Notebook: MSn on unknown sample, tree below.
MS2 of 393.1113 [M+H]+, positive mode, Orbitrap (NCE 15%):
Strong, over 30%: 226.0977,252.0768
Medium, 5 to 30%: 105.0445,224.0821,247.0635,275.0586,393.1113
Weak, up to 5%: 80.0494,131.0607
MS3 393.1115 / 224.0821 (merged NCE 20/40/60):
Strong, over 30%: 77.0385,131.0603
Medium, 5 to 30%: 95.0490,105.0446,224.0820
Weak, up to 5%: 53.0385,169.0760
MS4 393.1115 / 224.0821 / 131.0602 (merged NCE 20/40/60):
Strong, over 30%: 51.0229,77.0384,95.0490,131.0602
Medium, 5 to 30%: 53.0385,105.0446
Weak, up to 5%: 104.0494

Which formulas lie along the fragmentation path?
C21H18ClN4O2+, minus C8H8ClNO gives C13H10N3O+, minus C5H3NO gives C8H7N2+
FORMULA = C21H17ClN4O2
SMILES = O=C(NCc1cccc(Cl)c1)c1cccn1Cc1nc(-c2ccccc2)no1
